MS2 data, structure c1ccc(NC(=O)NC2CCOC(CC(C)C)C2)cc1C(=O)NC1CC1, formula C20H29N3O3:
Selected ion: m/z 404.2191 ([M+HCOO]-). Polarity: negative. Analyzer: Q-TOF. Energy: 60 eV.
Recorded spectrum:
Peak m/z   INTENSITY  annotation
175.0876   100        C10H11N2O-
92.0501    28         C6H6N-
148.0768   10         C9H10NO-
91.0419    4
135.0560   4          C7H7N2O-
146.0481   3
120.0458   3          C7H6NO-
